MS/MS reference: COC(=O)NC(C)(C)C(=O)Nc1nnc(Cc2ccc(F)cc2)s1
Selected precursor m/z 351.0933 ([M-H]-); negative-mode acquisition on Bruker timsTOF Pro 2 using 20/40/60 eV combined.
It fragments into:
>30%: 109.041 [C5H5N2O-]; 319.067 [C14H12FN4O2S-]
5-30%: 152.046; 276.062 [C13H11FN3OS-]; 351.094 [C15H16FN4O3S-]
<5%: 167.058
CCS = 190.1
